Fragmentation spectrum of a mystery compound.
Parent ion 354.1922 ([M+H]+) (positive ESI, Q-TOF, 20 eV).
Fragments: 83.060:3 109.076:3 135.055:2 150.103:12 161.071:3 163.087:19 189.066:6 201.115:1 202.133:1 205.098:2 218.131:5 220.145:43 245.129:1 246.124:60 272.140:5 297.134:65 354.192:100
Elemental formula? C19H23N5O2
Output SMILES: Cc1ncccc1NC(=O)C1CCC(=O)N(C2CC2)C1c1nccn1C
Compound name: (2S,3S)-1-cyclopropyl-2-(1-methyl-1H-imidazol-2-yl)-N-(2-methylpyridin-3-yl)-6-oxopiperidine-3-carboxamide
